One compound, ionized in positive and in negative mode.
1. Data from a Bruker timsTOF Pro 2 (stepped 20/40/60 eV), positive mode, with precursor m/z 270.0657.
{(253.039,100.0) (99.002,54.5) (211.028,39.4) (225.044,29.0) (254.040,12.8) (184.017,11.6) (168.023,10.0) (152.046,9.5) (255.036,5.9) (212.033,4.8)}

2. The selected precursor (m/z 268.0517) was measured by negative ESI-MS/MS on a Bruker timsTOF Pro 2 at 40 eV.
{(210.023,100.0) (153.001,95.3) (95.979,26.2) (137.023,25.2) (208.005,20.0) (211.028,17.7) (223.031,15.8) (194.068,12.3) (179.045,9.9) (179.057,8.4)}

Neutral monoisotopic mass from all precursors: 269.0584 from 270.0657 as [M+H]+, 269.0590 from 268.0517 as [M-H]-.
1. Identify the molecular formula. C9H11N5O3S
2. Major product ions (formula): from the [M-H]- precursor, 223.031 C8H7N4O2S-; 179.057 C7H7N4O2-
3. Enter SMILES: n1c(SCC(N)=O)[nH]c2c(=O)n(C)c(=O)n(C)c12
